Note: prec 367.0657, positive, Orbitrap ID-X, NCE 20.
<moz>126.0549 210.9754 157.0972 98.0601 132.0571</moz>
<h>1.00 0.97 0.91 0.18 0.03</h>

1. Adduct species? [M+H]+
2. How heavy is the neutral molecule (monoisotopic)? 366.0579
3. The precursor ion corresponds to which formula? C16H20BrN2O3+
4. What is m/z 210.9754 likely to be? C9H8BrO+
5. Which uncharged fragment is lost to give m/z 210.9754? C7H12N2O2
6. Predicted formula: C16H19BrN2O3
7. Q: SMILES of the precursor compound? CN(C(=O)CN1CCCC1=O)C1CCOc2ccc(Br)cc21
